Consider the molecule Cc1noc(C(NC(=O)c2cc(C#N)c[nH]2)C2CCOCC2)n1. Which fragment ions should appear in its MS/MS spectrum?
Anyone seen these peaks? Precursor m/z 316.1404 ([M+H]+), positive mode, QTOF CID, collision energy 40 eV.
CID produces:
abundant (> 30 %): 97.066 [C6H9O+]	114.093 [C6H12NO+]	119.025 [C6H3N2O+]. less abundant (5–30 %): 67.055 [C5H7+]	91.031 [C5H3N2+]. low abundance (≤ 5 %): 69.070 [C5H9+]	79.055 [C6H7+]	85.040 [C3H5N2O+]	96.082 [C6H10N+].
Collision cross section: 177.8
